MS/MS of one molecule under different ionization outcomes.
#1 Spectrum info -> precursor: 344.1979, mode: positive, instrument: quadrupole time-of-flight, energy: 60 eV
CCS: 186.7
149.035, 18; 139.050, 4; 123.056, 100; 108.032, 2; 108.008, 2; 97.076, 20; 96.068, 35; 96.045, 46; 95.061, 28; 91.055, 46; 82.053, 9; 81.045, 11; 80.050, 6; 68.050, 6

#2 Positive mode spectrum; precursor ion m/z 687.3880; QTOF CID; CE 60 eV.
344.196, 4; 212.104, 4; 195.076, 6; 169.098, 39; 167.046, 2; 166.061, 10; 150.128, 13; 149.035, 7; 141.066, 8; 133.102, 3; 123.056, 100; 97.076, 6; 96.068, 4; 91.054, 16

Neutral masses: 343.1906 from 344.1979 as [M+H]+, 343.1904 from 687.3880 as [2M+H]+.
Question: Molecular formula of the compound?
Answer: C19H25N3O3
Question: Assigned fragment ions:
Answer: from the [2M+H]+ precursor, 169.098 C8H13N2O2+, 166.061 C7H8N3O2+, 150.128 C10H16N+, 123.056 C6H7N2O+, 91.054 C7H7+
Question: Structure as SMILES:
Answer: O=C(Nc1cc(C(=O)OCC)n(C)c1)NC(C)CCc1ccccc1
